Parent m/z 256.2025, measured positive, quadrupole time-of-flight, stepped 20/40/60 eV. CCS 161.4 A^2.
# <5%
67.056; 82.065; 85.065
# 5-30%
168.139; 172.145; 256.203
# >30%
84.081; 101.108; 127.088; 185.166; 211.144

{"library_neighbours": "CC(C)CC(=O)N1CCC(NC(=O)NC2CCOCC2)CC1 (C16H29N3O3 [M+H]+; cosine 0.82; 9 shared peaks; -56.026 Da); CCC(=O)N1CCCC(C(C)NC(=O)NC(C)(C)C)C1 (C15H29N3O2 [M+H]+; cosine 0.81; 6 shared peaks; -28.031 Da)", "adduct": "[M+H]+", "neutral_mass": "255.1947", "candidate_formulas": "C13H25N3O2 (+2.1 ppm)", "formula": "C13H25N3O2", "precursor_ion": "C13H26N3O2+", "fragments": "185.166 C10H21N2O+, 127.088 C6H11N2O+, 84.081 C5H10N+", "smiles": "CCNC(=O)NC1CCN(C(=O)CC(C)C)CC1"}
